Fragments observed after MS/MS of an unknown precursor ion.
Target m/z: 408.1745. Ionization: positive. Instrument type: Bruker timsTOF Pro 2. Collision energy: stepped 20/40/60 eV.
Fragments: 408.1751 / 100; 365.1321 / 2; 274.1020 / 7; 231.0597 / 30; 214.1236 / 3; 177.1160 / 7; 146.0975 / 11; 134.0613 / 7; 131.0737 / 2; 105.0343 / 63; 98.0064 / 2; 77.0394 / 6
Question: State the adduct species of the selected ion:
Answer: [M+H]+
Question: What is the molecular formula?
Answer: C23H25N3O2S
Question: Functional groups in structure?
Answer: amide, tertiary amine, benzene ring, morpholine, thiazole
Question: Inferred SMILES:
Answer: Cc1ccccc1C1CN(Cc2csc(CNC(=O)c3ccccc3)n2)CCO1
